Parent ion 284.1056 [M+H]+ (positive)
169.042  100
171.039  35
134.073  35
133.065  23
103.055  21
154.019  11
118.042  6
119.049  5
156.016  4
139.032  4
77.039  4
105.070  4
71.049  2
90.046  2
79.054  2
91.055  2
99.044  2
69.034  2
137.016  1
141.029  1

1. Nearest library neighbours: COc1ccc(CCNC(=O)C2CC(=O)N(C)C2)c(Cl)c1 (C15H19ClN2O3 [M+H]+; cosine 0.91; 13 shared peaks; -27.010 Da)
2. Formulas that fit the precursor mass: C7H18ClN7OS (+0.4 ppm), C14H18ClNO3 (+2.8 ppm), C13H18NO4P (+3.5 ppm), C9H19Cl2N5O (+5.9 ppm); 31 CHNOPSFCl formulas within 10 ppm
3. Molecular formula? C14H18ClNO3
4. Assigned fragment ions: 169.042 C9H10ClO+; 154.019 C8H7ClO+; 139.032 C8H8Cl+; 133.065 C9H9O+; 119.049 C8H7O+; 105.070 C8H9+; 103.055 C8H7+; 77.039 C6H5+
5. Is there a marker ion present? 77.039 = phenyl
6. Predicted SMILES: COc1ccc(CCNC(=O)C2CCOC2)c(Cl)c1
7. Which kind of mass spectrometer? Bruker timsTOF Pro 2
8. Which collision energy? 40 eV
9. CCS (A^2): 160.8
